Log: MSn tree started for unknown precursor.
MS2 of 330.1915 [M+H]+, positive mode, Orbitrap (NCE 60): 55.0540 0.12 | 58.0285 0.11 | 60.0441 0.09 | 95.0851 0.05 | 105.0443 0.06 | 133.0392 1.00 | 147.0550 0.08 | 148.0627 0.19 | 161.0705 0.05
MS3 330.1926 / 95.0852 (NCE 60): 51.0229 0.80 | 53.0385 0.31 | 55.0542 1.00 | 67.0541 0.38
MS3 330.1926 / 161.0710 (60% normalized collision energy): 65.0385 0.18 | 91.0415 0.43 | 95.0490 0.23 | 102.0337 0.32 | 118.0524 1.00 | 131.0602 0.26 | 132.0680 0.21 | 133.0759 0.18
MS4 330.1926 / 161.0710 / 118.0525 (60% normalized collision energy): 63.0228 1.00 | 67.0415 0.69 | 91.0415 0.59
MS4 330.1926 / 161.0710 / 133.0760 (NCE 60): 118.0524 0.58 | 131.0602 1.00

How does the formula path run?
C17H24N5O2+, minus C10H13N5O2 gives C7H11+
Q: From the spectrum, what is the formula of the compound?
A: C17H23N5O2
Q: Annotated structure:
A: COc1ccc(-c2cn(CC(=O)NC3CCCCCC3)nn2)cn1
